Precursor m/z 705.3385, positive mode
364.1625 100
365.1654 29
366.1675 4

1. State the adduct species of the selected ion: [2M+Na]+
2. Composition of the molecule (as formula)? C19H23N3O3
3. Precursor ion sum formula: C38H46N6NaO6+
4. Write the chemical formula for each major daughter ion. 364.1625 C19H23N3NaO3+
5. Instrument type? Bruker timsTOF Pro 2
6. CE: stepped 20/40/60 eV
7. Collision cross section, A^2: 244.8
